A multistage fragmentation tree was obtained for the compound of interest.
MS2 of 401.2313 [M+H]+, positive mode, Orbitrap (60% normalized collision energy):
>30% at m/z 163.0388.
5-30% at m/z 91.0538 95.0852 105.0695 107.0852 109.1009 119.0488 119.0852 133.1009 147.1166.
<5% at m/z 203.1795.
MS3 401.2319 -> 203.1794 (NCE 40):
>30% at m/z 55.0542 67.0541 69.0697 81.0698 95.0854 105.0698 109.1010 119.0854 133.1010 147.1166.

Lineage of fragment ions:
C24H33O5+ -(C9H10O5)-> C15H23+
Formula	C24H32O5
Np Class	Shikimates and Phenylpropanoids > Coumarins
Smiles	CC1(O)CCC2C(C)(C)C(O)CCC2(C)C1COc1ccc2ccc(=O)oc2c1
Name	7-[(2,6-dihydroxy-2,5,5,8a-tetramethyl-3,4,4a,6,7,8-hexahydro-1H-naphthalen-1-yl)methoxy]chromen-2-one
